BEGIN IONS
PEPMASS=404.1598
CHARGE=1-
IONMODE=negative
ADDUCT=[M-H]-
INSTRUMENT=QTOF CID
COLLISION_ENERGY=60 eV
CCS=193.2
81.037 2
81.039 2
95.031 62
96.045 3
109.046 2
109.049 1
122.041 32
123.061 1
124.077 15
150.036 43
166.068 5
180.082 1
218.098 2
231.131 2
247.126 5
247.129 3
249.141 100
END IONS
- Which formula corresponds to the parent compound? C21H22F3N3O2
- SMILES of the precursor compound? Fc1cc(NC(=O)N2CCCC(CC(=O)NCc3ccc(F)cc3)C2)ccc1F
